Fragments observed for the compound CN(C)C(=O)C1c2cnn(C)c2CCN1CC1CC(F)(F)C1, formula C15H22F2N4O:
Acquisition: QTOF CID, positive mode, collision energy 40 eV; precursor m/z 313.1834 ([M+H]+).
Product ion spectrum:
85.046;3 <C5H6F+> | 94.066;3 <C6H8N+> | 109.077;4 | 134.077;5 <C6H10F2N+> | 135.056;2 <C7H7N2O+> | 136.087;15 <C7H10N3+> | 152.119;18 | 176.119;17 | 240.132;100 <C12H16F2N3+>
CCS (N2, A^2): 171.0
